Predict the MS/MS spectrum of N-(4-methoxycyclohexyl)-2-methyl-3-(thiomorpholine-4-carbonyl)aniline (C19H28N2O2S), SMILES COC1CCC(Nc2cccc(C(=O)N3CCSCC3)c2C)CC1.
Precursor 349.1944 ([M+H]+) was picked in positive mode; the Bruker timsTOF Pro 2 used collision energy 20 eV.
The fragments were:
Big peaks	134.0607 [C8H8NO+] / 237.1066 [C12H17N2OS+] / 246.1498 [C15H20NO2+] / 349.1952 [C19H29N2O2S+]
Mid-size peaks	81.0705 [C6H9+] / 317.1692 [C18H25N2OS+]
Small peaks	214.1236 [C14H16NO+]
Ion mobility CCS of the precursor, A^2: 190.8
